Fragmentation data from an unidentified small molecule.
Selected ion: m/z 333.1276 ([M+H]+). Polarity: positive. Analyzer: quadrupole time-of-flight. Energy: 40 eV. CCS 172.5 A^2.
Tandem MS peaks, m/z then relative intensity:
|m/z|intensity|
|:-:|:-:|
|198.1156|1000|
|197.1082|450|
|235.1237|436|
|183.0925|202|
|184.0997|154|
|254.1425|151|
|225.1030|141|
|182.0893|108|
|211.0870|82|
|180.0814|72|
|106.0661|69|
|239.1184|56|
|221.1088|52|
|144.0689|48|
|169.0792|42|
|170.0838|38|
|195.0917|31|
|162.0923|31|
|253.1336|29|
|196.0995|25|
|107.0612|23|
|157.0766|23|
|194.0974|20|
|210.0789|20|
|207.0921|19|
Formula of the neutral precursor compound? C17H20N2O3S
Enter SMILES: CC(C(=O)Nc1ccccc1N(C)c1ccccc1)S(C)(=O)=O
